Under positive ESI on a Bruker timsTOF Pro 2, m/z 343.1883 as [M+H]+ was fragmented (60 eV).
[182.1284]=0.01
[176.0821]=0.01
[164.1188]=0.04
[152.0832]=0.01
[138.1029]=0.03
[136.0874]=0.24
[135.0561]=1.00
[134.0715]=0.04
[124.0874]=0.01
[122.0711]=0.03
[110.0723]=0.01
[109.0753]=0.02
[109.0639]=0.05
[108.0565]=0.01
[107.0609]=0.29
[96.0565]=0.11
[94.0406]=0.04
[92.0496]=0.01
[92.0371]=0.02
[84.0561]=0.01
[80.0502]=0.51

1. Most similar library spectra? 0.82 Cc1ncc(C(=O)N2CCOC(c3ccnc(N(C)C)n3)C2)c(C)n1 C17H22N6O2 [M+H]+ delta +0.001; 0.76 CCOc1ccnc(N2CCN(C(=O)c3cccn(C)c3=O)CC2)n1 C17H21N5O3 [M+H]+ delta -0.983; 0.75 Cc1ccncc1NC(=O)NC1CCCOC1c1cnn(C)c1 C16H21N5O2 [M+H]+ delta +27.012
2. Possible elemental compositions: C17H22N6O2 (+1.8 ppm), C12H23ClN10 (+4.3 ppm), C22H24F2O (+4.4 ppm), C15H32Cl2N2O2 (-8.9 ppm); 46 CHNOPSFCl formulas within 10 ppm
3. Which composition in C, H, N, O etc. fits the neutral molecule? C17H22N6O2
4. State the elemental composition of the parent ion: C17H23N6O2+
5. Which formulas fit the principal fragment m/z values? 136.0874 C7H10N3+, 135.0561 C7H7N2O+, 107.0609 C6H7N2+, 96.0565 C4H6N3+, 80.0502 C5H6N+
6. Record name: N-[1-(1-ethyl-1H-pyrazol-5-yl)-2-oxopiperidin-3-yl]-6-(methylamino)pyridine-3-carboxamide
7. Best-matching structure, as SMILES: CCn1nccc1N1CCCC(NC(=O)c2ccc(NC)nc2)C1=O
